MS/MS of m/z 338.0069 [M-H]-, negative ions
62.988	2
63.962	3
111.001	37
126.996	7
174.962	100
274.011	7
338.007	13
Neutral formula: C12H12ClF2NO4S
Write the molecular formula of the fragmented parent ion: C12H11ClF2NO4S-
Annotate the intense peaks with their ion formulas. 274.011 C11H10ClFNO2S-; 174.962 C6H4ClO2S-; 111.001 C6H4Cl-
Structure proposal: C1(F)(F)CN(S(=O)(=O)c2cccc(Cl)c2)CCC1C(=O)O
Instrument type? Orbitrap ID-X, MSn scans merged into one pseudo-MS2
Collision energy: stepped or merged NCE 15/20/40/60
